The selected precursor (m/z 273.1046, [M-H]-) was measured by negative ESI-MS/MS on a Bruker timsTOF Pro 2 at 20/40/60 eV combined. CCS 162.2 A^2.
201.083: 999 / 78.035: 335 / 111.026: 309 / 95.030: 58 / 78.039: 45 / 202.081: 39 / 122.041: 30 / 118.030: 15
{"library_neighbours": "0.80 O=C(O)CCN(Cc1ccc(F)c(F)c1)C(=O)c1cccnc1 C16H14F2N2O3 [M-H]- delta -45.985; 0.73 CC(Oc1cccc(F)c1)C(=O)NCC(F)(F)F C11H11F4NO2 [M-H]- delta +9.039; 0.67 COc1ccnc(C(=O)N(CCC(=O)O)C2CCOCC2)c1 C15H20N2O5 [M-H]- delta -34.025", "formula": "C15H15FN2O2", "fragments": "122.041 C7H5FN-; 111.026 C6H4FO-; 95.030 C6H4F-; 78.035 C5H4N-", "rdbe": "9", "smiles": "CC(Oc1ccc(F)cc1)C(=O)NCc1ccncc1", "name": "2-(4-fluorophenoxy)-N-[(pyridin-4-yl)methyl]propanamide"}
